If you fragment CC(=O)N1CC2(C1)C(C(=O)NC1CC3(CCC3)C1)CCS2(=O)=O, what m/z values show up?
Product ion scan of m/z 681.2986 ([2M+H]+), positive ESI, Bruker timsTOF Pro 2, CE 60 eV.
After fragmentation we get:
mass/charge|Intensity|ion
282.1169|71|C14H20NO3S+
233.1656|35|C14H21N2O+
216.1387|40|C14H18NO+
188.0382|100|C7H10NO3S+
95.0865|40|C7H11+
